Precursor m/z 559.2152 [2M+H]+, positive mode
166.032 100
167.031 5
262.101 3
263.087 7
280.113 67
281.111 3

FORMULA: C13H17N3O2S
PRECURSOR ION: C26H35N6O4S2+
FRAGMENTS: 166.032 C8H8NOS+
RDBE: 7
SMILES: CCSc1ccc(C(=O)NC2CCC(=O)NC2)cn1
INSTRUMENT: Bruker timsTOF Pro 2
COLLISION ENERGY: 40 eV
CCS: 243.1
